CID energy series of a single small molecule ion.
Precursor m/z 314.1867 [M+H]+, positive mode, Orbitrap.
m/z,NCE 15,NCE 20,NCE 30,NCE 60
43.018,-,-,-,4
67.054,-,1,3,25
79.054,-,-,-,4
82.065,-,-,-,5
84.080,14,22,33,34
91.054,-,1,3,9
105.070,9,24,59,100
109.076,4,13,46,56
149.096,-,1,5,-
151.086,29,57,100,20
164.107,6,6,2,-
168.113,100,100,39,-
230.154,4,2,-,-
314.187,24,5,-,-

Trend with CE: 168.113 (C8H14N3O+) dominant early, 105.070 (C8H9+) dominant late.
Question: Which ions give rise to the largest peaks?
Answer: 168.113 C8H14N3O+; 151.086 C8H11N2O+; 109.076 C6H9N2+; 105.070 C8H9+; 84.080 C5H10N+; 67.054 C5H7+
Question: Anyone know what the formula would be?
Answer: C18H23N3O2
Question: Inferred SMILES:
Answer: Cc1nc(C2(NC(=O)CC(C)c3ccccc3)CCCC2)no1
